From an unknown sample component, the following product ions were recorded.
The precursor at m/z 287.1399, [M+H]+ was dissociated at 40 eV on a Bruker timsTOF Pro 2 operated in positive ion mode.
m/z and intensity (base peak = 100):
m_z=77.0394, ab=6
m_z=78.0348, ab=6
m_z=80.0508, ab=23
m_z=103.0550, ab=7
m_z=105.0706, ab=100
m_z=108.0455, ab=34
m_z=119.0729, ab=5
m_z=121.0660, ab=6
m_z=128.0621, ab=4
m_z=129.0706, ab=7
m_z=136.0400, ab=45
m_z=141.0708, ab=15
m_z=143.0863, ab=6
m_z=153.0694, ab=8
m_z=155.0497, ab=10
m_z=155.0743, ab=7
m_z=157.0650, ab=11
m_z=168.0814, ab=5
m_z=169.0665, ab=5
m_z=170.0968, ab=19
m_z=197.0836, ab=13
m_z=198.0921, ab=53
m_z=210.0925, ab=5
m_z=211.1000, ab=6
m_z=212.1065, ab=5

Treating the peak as [M+H]+ leaves a neutral of 287.1399 - 1.0073 = 286.1326 Da.
There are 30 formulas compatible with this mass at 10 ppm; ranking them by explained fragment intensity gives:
C16H18N2O3 +3.1 ppm, 100%
C10H19N6O2P +6.7 ppm, 100%
C9H15FN8O2 +8.5 ppm, 100%
C11H16F2N6O -9.6 ppm, 93%
Candidate C16H18N2O3 preferred (+3.1 ppm, RDBE 9); candidates such as C10H19N6O2P achieve the same coverage only with more heteroatom kinds.
Top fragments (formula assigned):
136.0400 C7H6NO2+, loss of C9H13NO
121.0660 C8H9O+, loss of C8H10N2O2
119.0729 C8H9N+, loss of C8H10NO3
108.0455 C6H6NO+, loss of C10H13NO2
105.0706 C8H9+, loss of C8H10N2O3
103.0550 C8H7+, loss of C8H12N2O3
80.0508 C5H6N+, loss of C11H13NO3
78.0348 C5H4N+, loss of C11H15NO3
77.0394 C6H5+, loss of C10H14N2O3; phenyl
This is N-{[3-(methoxymethyl)phenyl]methyl}-1-methyl-2-oxo-1,2-dihydropyridine-4-carboxamide (C16H18N2O3): COCc1cccc(CNC(=O)c2ccn(C)c(=O)c2)c1
